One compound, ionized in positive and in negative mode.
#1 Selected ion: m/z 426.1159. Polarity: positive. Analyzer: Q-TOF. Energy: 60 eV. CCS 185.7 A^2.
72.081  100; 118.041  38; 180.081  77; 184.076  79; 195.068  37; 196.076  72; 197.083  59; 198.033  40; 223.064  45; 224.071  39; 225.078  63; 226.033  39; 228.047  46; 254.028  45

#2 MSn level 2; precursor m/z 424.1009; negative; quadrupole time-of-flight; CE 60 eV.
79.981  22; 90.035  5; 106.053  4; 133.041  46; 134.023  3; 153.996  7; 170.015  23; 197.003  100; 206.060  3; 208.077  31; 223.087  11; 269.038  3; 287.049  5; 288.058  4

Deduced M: 425.1086 from 426.1159 as [M+H]+; 425.1082 from 424.1009 as [M-H]-.
1. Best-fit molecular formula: C18H23N3O5S2
2. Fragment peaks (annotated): from the [M+H]+ precursor, 254.028 C14H8NO2S+; 226.033 C13H8NOS+; 180.081 C13H10N+; 72.081 C4H10N+
3. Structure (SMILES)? N(C(=O)c1ccc(C)c(S(=O)(=O)N(CC)CC)c1)c1cccc(S(N)(=O)=O)c1
